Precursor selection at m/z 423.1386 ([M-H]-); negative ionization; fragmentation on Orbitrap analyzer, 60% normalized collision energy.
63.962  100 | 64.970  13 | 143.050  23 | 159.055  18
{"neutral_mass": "424.1457", "formula": "C23H24N2O4S", "fragments": "63.962 O2S-", "smiles": "CCOc1ccc2ccccc2c1C(=O)Nc1ccc(N2CCCCS2(=O)=O)cc1"}
